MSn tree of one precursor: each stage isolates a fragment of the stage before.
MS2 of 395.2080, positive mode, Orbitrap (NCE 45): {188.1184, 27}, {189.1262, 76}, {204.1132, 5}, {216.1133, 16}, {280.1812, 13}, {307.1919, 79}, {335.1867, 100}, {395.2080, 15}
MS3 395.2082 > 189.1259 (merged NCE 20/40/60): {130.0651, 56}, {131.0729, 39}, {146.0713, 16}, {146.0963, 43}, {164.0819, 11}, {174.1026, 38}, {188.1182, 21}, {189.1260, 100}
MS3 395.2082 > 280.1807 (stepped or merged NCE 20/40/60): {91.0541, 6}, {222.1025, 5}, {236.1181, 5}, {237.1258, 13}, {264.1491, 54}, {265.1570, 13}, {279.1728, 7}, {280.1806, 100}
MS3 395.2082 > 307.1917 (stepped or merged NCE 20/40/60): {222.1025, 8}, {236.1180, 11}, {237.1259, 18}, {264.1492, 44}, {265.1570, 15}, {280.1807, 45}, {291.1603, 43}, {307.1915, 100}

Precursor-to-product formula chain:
C22H27N4O3+ -(C11H12NO3)-> C11H15N3+
C22H27N4O3+ -(C3H4O3)-> C19H23N4+
Question: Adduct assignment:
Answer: [M+H]+
Question: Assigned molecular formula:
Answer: C22H26N4O3
Question: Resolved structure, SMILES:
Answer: COC(=O)C(Cc1ccccc1)NC(=O)c1cc(C(C)C)nc2c1c(C)nn2C
Question: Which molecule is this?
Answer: EiM08-20278
